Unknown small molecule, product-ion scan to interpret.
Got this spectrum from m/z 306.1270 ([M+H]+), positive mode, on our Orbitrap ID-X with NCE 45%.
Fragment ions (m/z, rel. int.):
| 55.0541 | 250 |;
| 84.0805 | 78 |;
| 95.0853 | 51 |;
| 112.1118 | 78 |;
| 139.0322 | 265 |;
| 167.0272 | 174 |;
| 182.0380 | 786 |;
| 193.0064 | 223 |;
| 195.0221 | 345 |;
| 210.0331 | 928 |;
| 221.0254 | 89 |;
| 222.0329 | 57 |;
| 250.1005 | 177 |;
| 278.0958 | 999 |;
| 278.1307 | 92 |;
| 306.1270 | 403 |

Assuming [M+H]+, subtracting the adduct gives 306.1270 - 1.0073 = 305.1197 Da for the neutral.
Against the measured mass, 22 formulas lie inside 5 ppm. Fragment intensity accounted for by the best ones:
C15H19N3O2S -0.2 ppm, 98%
C9H18F3N3O5 -0.4 ppm, 85%
C14H21ClFNO3 +1.1 ppm, 98%
C10H22F2NO5P -2.1 ppm, 75%
Tie-break: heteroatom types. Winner C15H19N3O2S (-0.2 ppm, RDBE 8); runner-up C14H21ClFNO3 needs more element kinds.
Candidate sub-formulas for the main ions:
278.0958 C13H16N3O2S+, loss of ethylene (C2H4)
210.0331 C8H8N3O2S+, loss of C7H12
195.0221 C8H7N2O2S+, loss of C7H13N
182.0380 C7H8N3OS+, loss of C8H12O
139.0322 C6H7N2S+, loss of C9H13NO2
Substructures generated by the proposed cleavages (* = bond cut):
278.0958 *C1(CNC(=O)c2cnc3c(c2)NC(=O)CS3)CCC1
210.0331 *NC(=O)c1cnc2c(c1)NC(=O)CS2
195.0221 *C(=O)c1cnc2c(c1)NC(=O)CS2
All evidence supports C15H19N3O2S with the connectivity CCC1(CNC(=O)c2cnc3c(c2)NC(=O)CS3)CCC1.
